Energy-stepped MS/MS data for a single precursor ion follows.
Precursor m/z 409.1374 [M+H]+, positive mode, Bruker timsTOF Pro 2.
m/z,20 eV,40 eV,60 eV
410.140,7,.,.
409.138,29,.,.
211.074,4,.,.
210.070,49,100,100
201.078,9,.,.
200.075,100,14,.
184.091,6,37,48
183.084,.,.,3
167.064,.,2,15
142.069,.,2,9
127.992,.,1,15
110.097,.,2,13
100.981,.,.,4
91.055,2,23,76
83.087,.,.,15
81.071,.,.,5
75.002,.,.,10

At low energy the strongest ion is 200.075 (C9H14NO2S+), but at high energy 210.070 (C9H12N3OS+) outgrows it.
Question: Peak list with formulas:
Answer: 210.070 C9H12N3OS+; 200.075 C9H14NO2S+; 184.091 C8H14N3S+; 167.064 C8H11N2S+; 127.992 C3H2N3OS+; 91.055 C7H7+; 83.087 C6H11+
Question: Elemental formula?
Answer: C18H24N4O3S2
Question: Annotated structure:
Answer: O=C(NCCS(=O)(=O)Cc1ccccc1)Nc1nnc(C2CCCCC2)s1
